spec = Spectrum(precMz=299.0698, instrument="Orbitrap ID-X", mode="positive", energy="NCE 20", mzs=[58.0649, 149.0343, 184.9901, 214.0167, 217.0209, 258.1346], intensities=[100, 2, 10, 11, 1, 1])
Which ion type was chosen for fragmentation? [M+H]+. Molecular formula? C12H14N2O5S. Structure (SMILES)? O=C(CNS(=O)(=O)c1ccc(C(=O)O)cc1)NC1CC1.
